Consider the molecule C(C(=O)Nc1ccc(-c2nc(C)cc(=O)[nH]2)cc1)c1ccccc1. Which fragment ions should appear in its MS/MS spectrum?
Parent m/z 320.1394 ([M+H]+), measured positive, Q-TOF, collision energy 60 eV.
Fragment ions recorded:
(65.039, 4)
(84.044, 20)
(91.054, 33) C7H7+
(92.050, 28) C6H6N+
(118.053, 3)
(119.061, 100)
(120.044, 10) C7H6NO+
